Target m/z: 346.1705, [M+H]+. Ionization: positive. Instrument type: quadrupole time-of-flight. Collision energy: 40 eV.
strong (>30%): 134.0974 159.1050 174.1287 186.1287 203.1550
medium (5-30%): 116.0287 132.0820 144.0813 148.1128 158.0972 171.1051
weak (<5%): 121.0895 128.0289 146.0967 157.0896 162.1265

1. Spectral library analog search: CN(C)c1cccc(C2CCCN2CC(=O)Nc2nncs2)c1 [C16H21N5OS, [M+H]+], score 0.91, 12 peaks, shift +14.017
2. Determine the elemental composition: C17H23N5OS
3. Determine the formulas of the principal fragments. 203.1550 C13H19N2+, 186.1287 C13H16N+, 174.1287 C12H16N+, 159.1050 C11H13N+, 134.0974 C9H12N+
4. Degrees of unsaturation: 9
5. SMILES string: Cc1nnc(NC(=O)CN2CCCC2c2cccc(N(C)C)c2)s1
6. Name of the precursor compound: 2-{2-[3-(dimethylamino)phenyl]pyrrolidin-1-yl}-N-(5-methyl-1,3,4-thiadiazol-2-yl)acetamide
